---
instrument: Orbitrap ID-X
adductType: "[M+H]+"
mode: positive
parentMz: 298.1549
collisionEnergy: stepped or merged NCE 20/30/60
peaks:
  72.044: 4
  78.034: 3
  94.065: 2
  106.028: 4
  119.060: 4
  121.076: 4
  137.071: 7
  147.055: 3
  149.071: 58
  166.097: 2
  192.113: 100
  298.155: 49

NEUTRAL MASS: 297.1477
CANDIDATE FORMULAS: C17H19N3O2 (-0.3 ppm), C9H21ClFN7O (-1.3 ppm), C14H23ClF3N (+1.7 ppm), C12H20ClN7 (+2.5 ppm), C11H25Cl2N5 (-3.6 ppm); 12 CHNOPSFCl formulas within 5 ppm
FORMULA: C17H19N3O2
SMILES: c1cccc2c1CN(c1ccc(C(=O)N(C)C)cn1)CCO2
